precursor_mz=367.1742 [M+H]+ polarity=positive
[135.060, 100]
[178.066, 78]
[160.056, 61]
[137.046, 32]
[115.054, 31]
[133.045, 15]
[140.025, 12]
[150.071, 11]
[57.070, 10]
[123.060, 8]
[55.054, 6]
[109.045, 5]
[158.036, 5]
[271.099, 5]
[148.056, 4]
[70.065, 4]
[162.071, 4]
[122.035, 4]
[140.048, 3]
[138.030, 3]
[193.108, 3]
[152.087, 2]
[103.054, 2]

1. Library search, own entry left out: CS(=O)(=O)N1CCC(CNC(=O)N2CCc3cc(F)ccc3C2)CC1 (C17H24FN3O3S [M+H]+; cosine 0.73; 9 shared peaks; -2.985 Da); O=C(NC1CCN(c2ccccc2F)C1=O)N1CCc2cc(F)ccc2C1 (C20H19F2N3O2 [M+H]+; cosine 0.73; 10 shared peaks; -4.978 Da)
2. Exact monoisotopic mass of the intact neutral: 366.1667
3. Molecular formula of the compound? C18H21F3N4O
4. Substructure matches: urea; benzene ring; pyrazole; aryl fluoride
5. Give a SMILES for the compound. CC(C)Cn1ncc(NC(=O)N2CCc3cc(F)ccc3C2)c1C(F)F
6. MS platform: Orbitrap ID-X
7. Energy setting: NCE 60%
